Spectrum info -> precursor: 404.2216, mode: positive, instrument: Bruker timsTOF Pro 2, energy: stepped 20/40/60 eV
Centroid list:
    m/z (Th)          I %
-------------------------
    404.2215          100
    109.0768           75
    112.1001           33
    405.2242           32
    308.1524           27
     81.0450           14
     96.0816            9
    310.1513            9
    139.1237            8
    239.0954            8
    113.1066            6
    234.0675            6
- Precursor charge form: [M+H]+
- Neutral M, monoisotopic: 403.2139
- How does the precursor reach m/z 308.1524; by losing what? C5H8N2
- Candidate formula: C21H30ClN5O
- Substructures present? amide; tertiary amine; benzene ring; imidazole; aryl chloride
- Annotated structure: CCn1ccnc1CN1CCCN(C(C)C(=O)Nc2cccc(Cl)c2C)CC1
